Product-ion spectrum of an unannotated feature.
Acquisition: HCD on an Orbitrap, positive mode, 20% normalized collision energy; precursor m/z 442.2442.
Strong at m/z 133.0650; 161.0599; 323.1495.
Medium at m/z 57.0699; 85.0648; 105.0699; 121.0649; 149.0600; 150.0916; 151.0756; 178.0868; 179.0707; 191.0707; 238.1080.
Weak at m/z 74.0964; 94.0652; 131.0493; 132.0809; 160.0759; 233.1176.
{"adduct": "[M+NH4]+", "formula": "C22H32O8", "name": "Didrovaltrate", "smiles": "CC(=O)OC1CC2C(COC(=O)CC(C)C)=COC(OC(=O)CC(C)C)C2C12CO2", "reported_from": "Valeriana officinalis, Valeriana jatamansi, among others"}
